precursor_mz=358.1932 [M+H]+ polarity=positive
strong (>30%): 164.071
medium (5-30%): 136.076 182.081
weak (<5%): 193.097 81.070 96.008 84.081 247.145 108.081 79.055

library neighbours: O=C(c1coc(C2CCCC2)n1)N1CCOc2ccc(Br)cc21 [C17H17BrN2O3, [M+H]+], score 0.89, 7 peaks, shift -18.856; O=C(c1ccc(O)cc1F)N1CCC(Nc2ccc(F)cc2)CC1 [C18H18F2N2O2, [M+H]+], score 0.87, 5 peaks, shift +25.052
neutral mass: 357.1853
formula: C20H24FN3O2
smiles: C1(c2nc(C(=O)N3CCC(Nc4ccc(F)cc4)CC3)co2)CCCC1
instrument: Bruker timsTOF Pro 2
collision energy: 40 eV
ccs: 188.1
